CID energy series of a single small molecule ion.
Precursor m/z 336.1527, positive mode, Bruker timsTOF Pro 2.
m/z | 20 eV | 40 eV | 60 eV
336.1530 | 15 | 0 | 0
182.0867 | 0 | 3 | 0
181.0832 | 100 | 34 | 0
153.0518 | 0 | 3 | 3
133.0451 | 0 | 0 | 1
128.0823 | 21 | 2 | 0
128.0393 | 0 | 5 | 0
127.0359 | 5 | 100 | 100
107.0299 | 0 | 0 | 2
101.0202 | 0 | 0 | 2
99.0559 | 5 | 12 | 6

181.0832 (C11H11F2+) dominates at low energy and 127.0359 (C7H5F2+) at high energy.
Ionized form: [M+H]+. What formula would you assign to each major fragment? 181.0832 C11H11F2+, 128.0823 C5H10N3O+, 127.0359 C7H5F2+, 99.0559 C4H7N2O+. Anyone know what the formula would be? C17H19F2N3O2. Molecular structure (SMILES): CCc1nnc(CNC(=O)C2(c3cc(F)cc(F)c3)CCCC2)o1. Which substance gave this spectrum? 1-(3,5-difluorophenyl)-N-[(5-ethyl-1,3,4-oxadiazol-2-yl)methyl]cyclopentane-1-carboxamide.
